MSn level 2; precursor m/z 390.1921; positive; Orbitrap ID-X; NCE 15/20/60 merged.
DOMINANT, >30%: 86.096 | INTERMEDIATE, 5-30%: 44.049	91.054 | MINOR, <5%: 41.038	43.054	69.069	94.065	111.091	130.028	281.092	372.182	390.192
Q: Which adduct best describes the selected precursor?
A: [M+H]+
Q: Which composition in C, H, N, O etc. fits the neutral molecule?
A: C22H23N5O2
Q: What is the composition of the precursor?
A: C22H24N5O2+
Q: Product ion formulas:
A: 91.054 C7H7+, 86.096 C5H12N+, 44.049 C2H6N+
Q: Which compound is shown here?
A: 4-[3-(1-amino-3-methylbutyl)-1,2,4-oxadiazol-5-yl]-2-benzyl-1,2-dihydrophthalazin-1-one
Q: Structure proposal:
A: CC(C)CC(N)c1noc(-c2nn(Cc3ccccc3)c(=O)c3ccccc23)n1
